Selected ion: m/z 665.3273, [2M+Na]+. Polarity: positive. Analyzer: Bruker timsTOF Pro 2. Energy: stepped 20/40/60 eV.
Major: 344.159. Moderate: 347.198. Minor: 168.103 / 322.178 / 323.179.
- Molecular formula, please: C16H23N3O4
- Formula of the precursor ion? C32H46N6NaO8+
- Which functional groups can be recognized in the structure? amide; lactam; imide
- Tentative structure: CC(C(=O)NC1CCCNC1=O)N1C(=O)C2CCCCC2C1=O
